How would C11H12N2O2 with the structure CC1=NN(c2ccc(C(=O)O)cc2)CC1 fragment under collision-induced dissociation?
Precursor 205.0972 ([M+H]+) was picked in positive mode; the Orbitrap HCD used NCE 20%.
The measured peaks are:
42.0338(7)
58.0650(86)
120.0807(14)
148.0394(17)
161.1075(23)
164.0708(35)
187.0869(65)
205.0969(100)
